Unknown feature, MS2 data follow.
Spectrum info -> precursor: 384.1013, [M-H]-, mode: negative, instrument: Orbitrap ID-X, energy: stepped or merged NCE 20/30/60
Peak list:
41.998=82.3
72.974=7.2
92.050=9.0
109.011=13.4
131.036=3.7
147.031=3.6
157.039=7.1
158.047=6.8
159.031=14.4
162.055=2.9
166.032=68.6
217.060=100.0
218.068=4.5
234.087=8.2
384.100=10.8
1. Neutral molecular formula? C19H19N3O4S
2. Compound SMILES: COc1cccc(N2CC(=O)N(NC(=O)CSc3ccccc3)CC2=O)c1
